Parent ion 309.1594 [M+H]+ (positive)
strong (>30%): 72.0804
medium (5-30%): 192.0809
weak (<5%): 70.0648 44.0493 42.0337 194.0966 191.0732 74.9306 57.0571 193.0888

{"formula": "C19H20N2O2", "groups": "ester, tertiary amine, benzene ring, pyridine", "smiles": "CN(C)CCOC(=O)C1c2ccccc2C=Cc2ncccc21", "instrument": "Orbitrap ID-X", "collision_energy": "60% (normalized)"}
